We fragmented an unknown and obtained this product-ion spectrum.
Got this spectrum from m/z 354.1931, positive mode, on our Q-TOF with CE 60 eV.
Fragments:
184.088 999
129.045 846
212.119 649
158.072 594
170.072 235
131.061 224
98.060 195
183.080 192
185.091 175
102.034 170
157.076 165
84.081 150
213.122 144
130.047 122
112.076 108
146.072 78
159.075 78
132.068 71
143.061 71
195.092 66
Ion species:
[M+H]+
Formula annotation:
C19H23N5O2
Top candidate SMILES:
O=C1CCCC(C(=O)NC2CCCN(c3cnc4ccccc4n3)C2)N1
Compound:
(2R)-6-oxo-N-[(3R)-1-(quinoxalin-2-yl)piperidin-3-yl]piperidine-2-carboxamide
